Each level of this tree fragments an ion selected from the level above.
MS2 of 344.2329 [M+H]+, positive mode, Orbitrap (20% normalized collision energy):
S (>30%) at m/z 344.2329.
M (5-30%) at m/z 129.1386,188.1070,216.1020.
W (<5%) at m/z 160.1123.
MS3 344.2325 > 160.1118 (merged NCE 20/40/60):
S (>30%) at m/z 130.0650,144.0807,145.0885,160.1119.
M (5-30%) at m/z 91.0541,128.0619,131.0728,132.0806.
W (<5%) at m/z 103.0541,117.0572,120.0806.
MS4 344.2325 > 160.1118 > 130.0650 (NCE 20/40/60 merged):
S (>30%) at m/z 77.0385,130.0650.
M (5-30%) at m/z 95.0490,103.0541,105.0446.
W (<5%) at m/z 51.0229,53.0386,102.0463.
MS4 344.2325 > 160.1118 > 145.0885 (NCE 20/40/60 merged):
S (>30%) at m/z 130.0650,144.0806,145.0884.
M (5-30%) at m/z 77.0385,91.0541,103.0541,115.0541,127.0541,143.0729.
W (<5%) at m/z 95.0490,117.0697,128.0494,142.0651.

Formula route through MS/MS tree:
C20H30N3O2+ -(C9H16N2O2)-> C11H14N+ -(C2H6)-> C9H8N+
C20H30N3O2+ -(C9H16N2O2)-> C11H14N+ -(CH3)-> C10H11N+
What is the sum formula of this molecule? C20H29N3O2. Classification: Organic acids and derivatives > Carboxylic acids and derivatives > Amino acids, peptides, and analogues. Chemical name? 3,3,5-TRIMETHYL-1-[2-OXO-2-(4-PROPYLPIPERAZIN-1-YL)ETHYL]-2,3-DIHYDRO-1H-INDOL-2-ONE. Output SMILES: CCCN1CCN(C(=O)CN2C(=O)C(C)(C)c3cc(C)ccc32)CC1.
